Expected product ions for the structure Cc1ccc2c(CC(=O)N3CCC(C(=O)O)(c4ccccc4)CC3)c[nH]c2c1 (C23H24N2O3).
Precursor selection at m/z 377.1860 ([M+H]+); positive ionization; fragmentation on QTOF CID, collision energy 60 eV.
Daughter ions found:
91.055: 52
115.055: 71
117.071: 46
127.055: 20
128.063: 72
131.087: 24
142.066: 55
143.074: 119
143.086: 25
144.082: 999
160.113: 22
